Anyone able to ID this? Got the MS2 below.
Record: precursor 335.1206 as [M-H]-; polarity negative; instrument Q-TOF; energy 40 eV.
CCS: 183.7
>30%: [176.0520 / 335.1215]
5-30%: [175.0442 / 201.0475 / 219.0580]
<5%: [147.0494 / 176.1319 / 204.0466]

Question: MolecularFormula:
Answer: C20H17FN2O2
Question: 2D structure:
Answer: Cc1cc(F)cc2c(=O)c(C(=O)NC3CCc4ccccc43)c[nH]c12
